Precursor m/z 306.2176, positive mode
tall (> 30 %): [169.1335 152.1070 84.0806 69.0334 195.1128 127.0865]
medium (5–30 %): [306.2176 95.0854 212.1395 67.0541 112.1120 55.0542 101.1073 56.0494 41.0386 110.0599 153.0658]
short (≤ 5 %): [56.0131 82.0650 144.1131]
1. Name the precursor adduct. [M+H]+
2. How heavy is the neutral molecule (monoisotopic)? 305.2103
3. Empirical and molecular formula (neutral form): C17H27N3O2
4. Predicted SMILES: O=C(NCC1=CCCCC1)NC1CCN(C(=O)C2CC2)CC1
5. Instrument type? Orbitrap ID-X, MSn scans merged into one pseudo-MS2
6. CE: stepped or merged NCE 15/20/40/60
